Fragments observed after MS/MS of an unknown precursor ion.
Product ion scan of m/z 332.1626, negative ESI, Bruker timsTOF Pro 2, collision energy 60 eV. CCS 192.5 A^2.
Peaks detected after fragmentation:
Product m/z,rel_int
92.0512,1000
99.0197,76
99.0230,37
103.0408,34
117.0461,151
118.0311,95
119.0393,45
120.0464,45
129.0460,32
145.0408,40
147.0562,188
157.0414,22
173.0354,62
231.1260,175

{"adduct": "[M-H]-", "precursor_ion": "C17H22N3O4-", "fragments": "231.1260 C14H17NO2-; 147.0562 C8H7N2O-; 92.0512 C6H6N-", "formula": "C17H23N3O4", "groups": "amide, benzene ring", "smiles": "NC(=O)CNC(=O)c1ccc(NC(=O)CCC2CCCCO2)cc1", "name": "N-{4-[(carbamoylmethyl)carbamoyl]phenyl}-3-(oxan-2-yl)propanamide"}
